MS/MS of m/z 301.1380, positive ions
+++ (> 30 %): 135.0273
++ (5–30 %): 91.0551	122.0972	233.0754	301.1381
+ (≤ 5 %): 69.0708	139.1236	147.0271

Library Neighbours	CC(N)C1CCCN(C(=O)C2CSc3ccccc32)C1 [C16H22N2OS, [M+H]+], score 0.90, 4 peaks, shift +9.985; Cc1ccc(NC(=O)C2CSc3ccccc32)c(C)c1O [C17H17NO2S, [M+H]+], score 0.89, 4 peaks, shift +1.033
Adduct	[M+H]+
Formula	C17H20N2OS
Precursor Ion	C17H21N2OS+
Fragments	233.0754 C12H13N2OS+, 139.1236 C8H15N2+, 135.0273 C8H7S+, 122.0972 C8H12N+, 91.0551 C7H7+
Groups	amide, nitrile, thioether, benzene ring
Smiles	CC(C1CC1)N(CCC#N)C(=O)C1CSc2ccccc21
Instrument	Bruker timsTOF Pro 2
Collision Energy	stepped 20/40/60 eV
Ccs	165.6
